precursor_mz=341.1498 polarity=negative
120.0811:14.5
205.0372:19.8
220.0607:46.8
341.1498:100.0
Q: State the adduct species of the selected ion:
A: [M-H]-
Q: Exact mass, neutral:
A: 342.1580
Q: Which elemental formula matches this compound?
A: C19H22N2O4
Q: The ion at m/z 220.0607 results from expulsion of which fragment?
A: C8H11N
Q: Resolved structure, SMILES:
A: COc1ccc(C(=O)NCC(=O)Nc2cc(C)cc(C)c2)cc1OC
Q: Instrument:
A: Orbitrap ID-X
Q: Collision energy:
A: 20% (normalized)
